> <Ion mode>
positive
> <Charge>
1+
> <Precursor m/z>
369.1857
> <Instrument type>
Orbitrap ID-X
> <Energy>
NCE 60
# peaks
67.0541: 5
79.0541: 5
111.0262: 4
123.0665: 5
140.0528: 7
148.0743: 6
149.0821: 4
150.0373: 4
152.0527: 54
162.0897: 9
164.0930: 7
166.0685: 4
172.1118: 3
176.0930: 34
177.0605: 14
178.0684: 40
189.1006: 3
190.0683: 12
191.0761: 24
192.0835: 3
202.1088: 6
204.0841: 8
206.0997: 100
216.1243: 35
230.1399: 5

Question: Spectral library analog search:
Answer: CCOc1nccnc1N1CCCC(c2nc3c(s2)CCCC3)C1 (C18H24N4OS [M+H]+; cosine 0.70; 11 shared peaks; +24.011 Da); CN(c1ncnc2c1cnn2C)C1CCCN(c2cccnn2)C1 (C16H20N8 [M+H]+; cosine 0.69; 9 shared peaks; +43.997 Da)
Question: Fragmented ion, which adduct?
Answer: [M+H]+
Question: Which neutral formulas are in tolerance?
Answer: C19H24N6S (+0.3 ppm), C15H26F6O3 (-0.5 ppm), C21H25ClN4 (+4.5 ppm); 33 CHNOPSFCl formulas within 5 ppm
Question: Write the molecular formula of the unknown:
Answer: C19H24N6S
Question: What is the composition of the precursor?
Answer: C19H25N6S+
Question: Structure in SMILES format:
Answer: CCc1cc(N2CCCC(c3nc4c(s3)CCCC4)C2)n2ncnc2n1
